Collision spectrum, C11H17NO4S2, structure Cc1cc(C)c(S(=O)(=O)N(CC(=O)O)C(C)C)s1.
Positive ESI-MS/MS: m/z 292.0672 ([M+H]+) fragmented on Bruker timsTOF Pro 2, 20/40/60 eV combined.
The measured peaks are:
BIG PEAKS (over 30%)	174.9889 [C6H7O2S2+],127.0217
MID-SIZE PEAKS (5 to 30%)	111.0268 [C6H7S+],99.0266 [C5H7S+],72.0817 [C4H10N+],77.0393,78.0470,67.0552
SMALL PEAKS (up to 5%)	70.9958,65.0392,222.0263 [C7H12NO3S2+]
CCS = 155.5
